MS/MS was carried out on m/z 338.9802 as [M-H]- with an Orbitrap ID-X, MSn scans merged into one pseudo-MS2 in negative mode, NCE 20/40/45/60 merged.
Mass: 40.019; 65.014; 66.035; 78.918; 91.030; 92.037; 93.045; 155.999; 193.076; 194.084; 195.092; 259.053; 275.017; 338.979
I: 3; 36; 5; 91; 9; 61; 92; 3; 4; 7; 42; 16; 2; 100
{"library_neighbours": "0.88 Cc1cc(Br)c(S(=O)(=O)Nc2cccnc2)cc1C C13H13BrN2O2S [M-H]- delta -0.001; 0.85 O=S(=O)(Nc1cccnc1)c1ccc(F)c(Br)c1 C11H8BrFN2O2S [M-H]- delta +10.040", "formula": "C13H13BrN2O2S", "fragments": "259.053 C13H11N2O2S-; 93.045 C5H5N2-; 92.037 C5H4N2-; 91.030 C5H3N2-; 78.918 Br-", "smiles": "Cc1cc(Br)c(S(=O)(=O)Nc2ccncc2)cc1C"}
